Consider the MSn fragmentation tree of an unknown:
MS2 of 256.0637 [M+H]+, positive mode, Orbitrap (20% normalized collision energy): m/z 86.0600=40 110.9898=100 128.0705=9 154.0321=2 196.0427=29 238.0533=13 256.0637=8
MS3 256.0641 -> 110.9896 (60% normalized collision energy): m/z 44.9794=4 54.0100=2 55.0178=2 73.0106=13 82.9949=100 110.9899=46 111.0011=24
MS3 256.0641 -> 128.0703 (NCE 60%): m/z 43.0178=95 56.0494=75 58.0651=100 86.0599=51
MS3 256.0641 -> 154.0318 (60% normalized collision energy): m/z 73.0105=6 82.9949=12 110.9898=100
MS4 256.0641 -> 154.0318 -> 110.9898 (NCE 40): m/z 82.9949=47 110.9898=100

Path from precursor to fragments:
C11H14NO4S+ -(C6H11NO3)-> C5H3OS+
C11H14NO4S+ -(C5H4O2S)-> C6H10NO2+
C11H14NO4S+ -(C4H6O3)-> C7H8NOS+ -(C2H5N)-> C5H3OS+
1. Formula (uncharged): C11H13NO4S
2. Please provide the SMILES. O=C(O)CC1COCCN1C(=O)c1ccsc1
